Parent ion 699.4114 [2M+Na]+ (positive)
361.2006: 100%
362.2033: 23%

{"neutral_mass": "338.2107", "formula": "C20H26N4O", "fragments": "361.2006 C20H26N4NaO+", "instrument": "Bruker timsTOF Pro 2", "collision_energy": "20/40/60 eV combined", "ccs": "251.0"}
